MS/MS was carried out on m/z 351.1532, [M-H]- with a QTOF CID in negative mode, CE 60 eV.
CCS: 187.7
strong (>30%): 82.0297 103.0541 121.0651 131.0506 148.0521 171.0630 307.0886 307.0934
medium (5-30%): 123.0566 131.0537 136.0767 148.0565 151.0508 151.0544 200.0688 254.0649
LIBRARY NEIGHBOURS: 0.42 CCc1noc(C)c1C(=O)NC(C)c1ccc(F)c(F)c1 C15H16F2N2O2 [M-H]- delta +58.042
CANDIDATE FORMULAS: C18H22F2N2O3 (+1.8 ppm), C8H20F4N8O3 (+2.9 ppm), C19H29O2PS (-6.0 ppm); 58 CHNOPSFCl formulas within 10 ppm
FORMULA: C18H22F2N2O3
GROUPS: amide; lactam; benzene ring
SMILES: Cc1cc(C(=O)NC2CCC(=O)NC23CCC3)cc(C)c1OC(F)F
